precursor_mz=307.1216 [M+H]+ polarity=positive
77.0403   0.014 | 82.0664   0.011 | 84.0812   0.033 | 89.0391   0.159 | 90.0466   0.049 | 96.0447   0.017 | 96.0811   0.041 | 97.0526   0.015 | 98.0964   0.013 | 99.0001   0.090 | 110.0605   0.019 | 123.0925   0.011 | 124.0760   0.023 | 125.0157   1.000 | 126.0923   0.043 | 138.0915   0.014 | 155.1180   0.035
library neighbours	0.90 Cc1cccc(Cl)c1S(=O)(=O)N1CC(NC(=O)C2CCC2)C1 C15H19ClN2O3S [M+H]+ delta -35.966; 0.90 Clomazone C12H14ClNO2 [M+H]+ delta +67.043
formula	C16H19ClN2O2
diagnostic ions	125.0157 = chlorobenzyl, 84.0812 = tetrahydropyridinium (piperidine type)
smiles	CN1CC2C(CCCN2C(=O)Cc2ccccc2Cl)C1=O
instrument	Bruker timsTOF Pro 2
collision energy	60 eV
ccs	169.1
